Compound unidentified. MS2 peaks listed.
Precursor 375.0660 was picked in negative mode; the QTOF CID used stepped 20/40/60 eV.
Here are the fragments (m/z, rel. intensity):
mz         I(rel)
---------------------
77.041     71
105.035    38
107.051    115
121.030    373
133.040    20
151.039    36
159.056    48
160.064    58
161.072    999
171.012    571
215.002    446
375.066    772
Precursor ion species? [M-H]-
Which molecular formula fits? C17H16N2O6S
Give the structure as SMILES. COc1ccc(C(=O)O)cc1S(=O)(=O)Nc1ccc2c(c1)CCC(=O)N2
